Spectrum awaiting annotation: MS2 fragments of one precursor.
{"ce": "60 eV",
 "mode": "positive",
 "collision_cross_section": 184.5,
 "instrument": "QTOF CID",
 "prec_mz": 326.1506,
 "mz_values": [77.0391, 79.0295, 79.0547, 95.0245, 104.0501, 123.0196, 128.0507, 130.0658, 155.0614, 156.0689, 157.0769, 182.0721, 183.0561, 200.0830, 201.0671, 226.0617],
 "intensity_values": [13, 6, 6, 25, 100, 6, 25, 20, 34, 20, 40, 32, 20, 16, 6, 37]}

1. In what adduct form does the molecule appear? [M+H]+
2. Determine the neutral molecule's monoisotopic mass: 325.1426
3. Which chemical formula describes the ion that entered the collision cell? C18H20N3O3+
4. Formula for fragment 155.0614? C10H7N2+
5. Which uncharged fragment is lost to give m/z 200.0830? C7H10O2
6. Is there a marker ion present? 77.0391 = phenyl
7. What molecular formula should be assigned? C18H19N3O3
8. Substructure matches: carboxylic acid, amide, benzene ring, pyrimidine
9. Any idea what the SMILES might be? O=C(NC1CCCCC1C(=O)O)c1cnc(-c2ccccc2)nc1
10. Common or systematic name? rac-(1R,2S)-2-(2-phenylpyrimidine-5-amido)cyclohexane-1-carboxylic acid
